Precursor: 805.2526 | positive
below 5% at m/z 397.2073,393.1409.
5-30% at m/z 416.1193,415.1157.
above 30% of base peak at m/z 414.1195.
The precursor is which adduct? [2M+Na]+. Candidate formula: C19H22ClN3O4. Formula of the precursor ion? C38H44Cl2N6NaO8+. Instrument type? Bruker timsTOF Pro 2. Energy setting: 20 eV. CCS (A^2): 273.7.
